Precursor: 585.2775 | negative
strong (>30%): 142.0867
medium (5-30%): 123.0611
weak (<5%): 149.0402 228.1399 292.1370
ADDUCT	[2M-H]-
FORMULA	C16H20FNO3
RDBE	7
SMILES	Cc1ccc(F)c(CC(=O)N2CCC(CC(=O)O)CC2)c1
NAME	2-{1-[2-(2-fluoro-5-methylphenyl)acetyl]piperidin-4-yl}acetic acid
INSTRUMENT	Bruker timsTOF Pro 2
COLLISION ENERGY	60 eV
CCS	233.8
